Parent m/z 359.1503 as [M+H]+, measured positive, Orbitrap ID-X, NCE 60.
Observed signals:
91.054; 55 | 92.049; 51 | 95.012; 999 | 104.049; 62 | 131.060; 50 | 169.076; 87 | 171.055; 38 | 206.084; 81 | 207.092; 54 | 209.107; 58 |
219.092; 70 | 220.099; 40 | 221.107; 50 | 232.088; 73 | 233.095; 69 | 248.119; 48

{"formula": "C21H18N4O2", "smiles": "c1(-n2cccc2)c2c(nn1-c1ccccc1C)CN(C(=O)c1ccco1)C2"}
